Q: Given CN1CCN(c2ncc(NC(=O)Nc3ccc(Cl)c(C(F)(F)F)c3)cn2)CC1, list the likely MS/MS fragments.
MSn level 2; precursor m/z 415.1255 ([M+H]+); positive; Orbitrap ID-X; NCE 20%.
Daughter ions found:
415.1252 100 C17H19ClF3N6O+
358.0675 32 C14H12ClF3N5O+
163.0614 14 C7H7N4O+
220.1194 8 C10H14N5O+
